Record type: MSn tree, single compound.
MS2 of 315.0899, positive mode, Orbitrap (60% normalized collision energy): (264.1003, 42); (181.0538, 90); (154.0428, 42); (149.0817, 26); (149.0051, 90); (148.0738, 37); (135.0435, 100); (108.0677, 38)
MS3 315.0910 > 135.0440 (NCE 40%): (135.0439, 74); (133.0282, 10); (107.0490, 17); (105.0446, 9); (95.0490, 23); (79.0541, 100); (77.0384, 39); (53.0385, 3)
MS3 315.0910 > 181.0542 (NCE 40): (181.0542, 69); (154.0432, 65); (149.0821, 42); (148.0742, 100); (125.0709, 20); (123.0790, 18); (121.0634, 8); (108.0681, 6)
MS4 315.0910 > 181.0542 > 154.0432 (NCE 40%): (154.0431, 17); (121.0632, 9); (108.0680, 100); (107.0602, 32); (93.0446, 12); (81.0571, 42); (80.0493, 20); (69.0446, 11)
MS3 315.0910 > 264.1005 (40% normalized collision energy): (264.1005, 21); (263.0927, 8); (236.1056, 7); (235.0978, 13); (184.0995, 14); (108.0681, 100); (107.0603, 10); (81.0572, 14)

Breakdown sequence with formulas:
C15H15N4O2S+ -(C7H8N4S)-> C8H7O2+
C15H15N4O2S+ -(C8H6O2)-> C7H9N4S+ -(CHN)-> C6H8N3S+
Question: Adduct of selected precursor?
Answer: [M+H]+
Question: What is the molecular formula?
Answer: C15H14N4O2S
Question: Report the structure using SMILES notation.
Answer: Cc1cc(C)n2nc(SCc3ccccc3C(=O)O)nc2n1
